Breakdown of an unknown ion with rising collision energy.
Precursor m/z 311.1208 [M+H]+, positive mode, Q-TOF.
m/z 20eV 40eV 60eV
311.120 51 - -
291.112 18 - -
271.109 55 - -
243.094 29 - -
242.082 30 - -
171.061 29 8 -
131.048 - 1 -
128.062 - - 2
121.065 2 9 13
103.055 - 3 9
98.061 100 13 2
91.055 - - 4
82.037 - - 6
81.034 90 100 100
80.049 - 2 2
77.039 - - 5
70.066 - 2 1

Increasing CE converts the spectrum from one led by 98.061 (C5H8NO+) to one led by 81.034 (C5H5O+).
Q: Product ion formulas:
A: 291.112 C15H16FN2O3+, 271.109 C15H15N2O3+, 243.094 C11H13F2N2O2+, 242.082 C14H12NO3+, 171.061 C9H9F2O+, 121.065 C8H9O+, 98.061 C5H8NO+, 81.034 C5H5O+
Q: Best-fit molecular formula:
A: C15H16F2N2O3
Q: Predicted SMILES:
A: O=C(NCCc1ccc(OC(F)F)cc1)NCc1ccco1
